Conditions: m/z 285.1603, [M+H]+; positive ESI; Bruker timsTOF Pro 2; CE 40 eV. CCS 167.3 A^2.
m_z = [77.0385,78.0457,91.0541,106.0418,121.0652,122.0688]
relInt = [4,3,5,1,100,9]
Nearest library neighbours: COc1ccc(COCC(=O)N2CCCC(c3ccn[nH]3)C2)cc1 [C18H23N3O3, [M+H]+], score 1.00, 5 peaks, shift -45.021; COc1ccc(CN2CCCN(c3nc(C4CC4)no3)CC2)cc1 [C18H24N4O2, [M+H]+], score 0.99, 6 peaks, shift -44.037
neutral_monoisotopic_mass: 284.1525
Formula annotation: C17H20N2O2
Structure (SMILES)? COc1ccc(CN(C)C(C(N)=O)c2ccccc2)cc1
